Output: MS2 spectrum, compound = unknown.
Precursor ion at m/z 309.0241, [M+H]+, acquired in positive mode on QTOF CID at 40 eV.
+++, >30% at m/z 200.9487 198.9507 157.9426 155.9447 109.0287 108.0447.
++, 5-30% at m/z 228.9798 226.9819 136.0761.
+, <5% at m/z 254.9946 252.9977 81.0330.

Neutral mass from [M+H]+: 309.0241 - 1.0073 = 308.0168 Da.
Elemental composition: C13H13BrN2O2, +2.5 ppm, RDBE 8.
The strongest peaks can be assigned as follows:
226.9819 C8H8BrN2O+, loss of C5H6O
198.9507 C6H4BrN2O+, loss of C7H10O
155.9447 C5H3BrN+, loss of C8H11NO2
136.0761 C8H10NO+, loss of C5H4BrNO
109.0287 C6H5O2+, loss of C7H9BrN2
108.0447 C6H6NO+, loss of C7H8BrNO
81.0330 C5H5O+, loss of C8H9BrN2O
Assign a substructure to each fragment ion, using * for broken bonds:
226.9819 *C(=O)N(CC)c1ccc(Br)cn1
198.9507 *C(=O)N(*)c1ccc(Br)cn1
155.9447 *c1ccc(Br)cn1
109.0287 *C(=O)c1occc1C
Formula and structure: C13H13BrN2O2; CCN(C(=O)c1occc1C)c1ccc(Br)cn1
